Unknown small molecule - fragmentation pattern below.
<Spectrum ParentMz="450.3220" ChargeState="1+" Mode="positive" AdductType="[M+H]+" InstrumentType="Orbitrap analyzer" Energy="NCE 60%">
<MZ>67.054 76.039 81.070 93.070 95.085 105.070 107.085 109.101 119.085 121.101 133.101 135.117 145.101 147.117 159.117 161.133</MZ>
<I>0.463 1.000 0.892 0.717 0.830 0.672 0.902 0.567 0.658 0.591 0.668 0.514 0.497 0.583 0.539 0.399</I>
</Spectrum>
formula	C26H43NO5
np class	Terpenoids / Steroids
smiles	CC(CCC(=O)NCC(=O)O)C1CCC2C3CCC4CC(O)CCC4(C)C3CC(O)C12C
name	Glycodeoxycholic acid
